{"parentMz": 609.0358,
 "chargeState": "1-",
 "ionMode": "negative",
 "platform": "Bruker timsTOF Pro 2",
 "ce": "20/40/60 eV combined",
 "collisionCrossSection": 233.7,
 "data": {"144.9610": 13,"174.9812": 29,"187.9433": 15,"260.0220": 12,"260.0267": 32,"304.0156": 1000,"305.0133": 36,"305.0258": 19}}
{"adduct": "[2M-H]-", "formula": "C12H13Cl2NO4", "fragments": "304.0156 C12H12Cl2NO4-", "smiles": "c1(Cl)cc(C(=O)NC(C)(C)C(=O)O)cc(Cl)c1OC"}
